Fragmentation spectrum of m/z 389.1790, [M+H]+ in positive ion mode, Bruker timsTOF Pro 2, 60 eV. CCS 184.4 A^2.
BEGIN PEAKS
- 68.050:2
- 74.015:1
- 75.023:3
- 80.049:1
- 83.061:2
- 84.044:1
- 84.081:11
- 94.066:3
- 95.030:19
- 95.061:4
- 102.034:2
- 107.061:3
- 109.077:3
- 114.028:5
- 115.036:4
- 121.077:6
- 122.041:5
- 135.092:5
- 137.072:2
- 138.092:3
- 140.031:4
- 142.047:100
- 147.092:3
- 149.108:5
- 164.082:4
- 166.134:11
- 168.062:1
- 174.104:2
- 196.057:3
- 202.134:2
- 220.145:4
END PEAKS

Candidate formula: C20H22F2N4O2. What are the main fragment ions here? 166.134 C9H16N3+, 142.047 C7H6F2N+, 84.081 C5H10N+. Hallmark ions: 84.081 = tetrahydropyridinium (piperidine type). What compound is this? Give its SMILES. Cc1n[nH]cc1C1CCN(C(=O)C2CC(=O)N(c3ccc(F)cc3F)C2)CC1.
